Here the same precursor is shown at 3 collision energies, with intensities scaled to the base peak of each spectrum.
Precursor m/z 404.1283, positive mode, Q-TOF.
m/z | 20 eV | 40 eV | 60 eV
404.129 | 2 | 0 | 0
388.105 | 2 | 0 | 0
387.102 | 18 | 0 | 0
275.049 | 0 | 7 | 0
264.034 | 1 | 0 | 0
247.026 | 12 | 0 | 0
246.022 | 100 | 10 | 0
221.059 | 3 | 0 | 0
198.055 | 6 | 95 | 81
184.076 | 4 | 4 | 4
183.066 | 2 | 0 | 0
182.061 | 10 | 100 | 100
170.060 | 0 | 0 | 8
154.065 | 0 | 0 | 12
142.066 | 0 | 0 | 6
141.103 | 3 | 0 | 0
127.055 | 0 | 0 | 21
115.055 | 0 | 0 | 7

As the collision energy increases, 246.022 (C12H8NO3S+) gives way to 182.061 (C12H8NO+) as the dominant ion.
Question: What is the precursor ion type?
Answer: [M+H]+
Question: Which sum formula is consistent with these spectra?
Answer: C19H21N3O5S
Question: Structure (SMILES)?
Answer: CN1C(=O)c2cccc3c(S(=O)(=O)NCC4(C(N)=O)CCOCC4)ccc1c23
